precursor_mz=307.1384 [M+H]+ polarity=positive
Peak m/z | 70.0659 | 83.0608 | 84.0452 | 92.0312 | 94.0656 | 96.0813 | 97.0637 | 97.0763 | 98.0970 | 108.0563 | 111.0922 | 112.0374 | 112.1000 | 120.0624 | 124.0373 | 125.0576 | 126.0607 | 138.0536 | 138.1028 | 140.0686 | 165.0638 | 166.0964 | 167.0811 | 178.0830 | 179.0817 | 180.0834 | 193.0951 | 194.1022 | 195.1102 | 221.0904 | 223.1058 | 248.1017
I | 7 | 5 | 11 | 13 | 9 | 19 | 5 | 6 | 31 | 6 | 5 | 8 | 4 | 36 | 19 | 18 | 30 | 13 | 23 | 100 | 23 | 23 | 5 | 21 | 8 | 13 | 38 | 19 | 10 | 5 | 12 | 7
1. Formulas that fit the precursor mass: C12H17F3N4O2 (+2.5 ppm), C9H21F3N4O2S (-8.5 ppm), C7H15F5N8 (-9.3 ppm); 31 CHNOPSFCl formulas within 10 ppm
2. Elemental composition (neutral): C12H17F3N4O2
3. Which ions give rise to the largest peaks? 193.0951 C8H12F3N2+, 166.0964 C8H12N3O+, 140.0686 C5H9F3N+, 120.0624 C5H8F2N+, 98.0970 C6H12N+
4. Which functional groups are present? amide, tertiary amine, piperazine, trifluoromethyl
5. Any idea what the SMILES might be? Cc1nc(C(=O)N2CC(C)N(CC(F)(F)F)C(C)C2)no1
6. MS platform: Bruker timsTOF Pro 2
7. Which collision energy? 40 eV
8. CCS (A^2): 163.2
